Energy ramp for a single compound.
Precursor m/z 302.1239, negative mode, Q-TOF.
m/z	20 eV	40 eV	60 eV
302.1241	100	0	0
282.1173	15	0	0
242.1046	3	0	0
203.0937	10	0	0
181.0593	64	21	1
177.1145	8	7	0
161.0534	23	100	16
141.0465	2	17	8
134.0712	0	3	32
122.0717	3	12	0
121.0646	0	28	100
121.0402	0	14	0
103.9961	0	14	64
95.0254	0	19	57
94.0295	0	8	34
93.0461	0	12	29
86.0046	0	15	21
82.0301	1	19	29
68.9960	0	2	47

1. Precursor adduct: [M-H]-
2. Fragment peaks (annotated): 282.1173 C12H14F2N5O-; 203.0937 C10H11N4O-; 181.0593 C6H8F3N2O-; 161.0534 C6H7F2N2O-; 141.0465 C6H6FN2O-; 134.0712 C7H8N3-; 122.0717 C6H8N3-; 103.9961 C3F2NO-
3. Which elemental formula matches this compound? C12H16F3N5O
4. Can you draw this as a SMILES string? FC(F)(F)CNC(=O)CN1CCn2c(nnc2C2CC2)C1
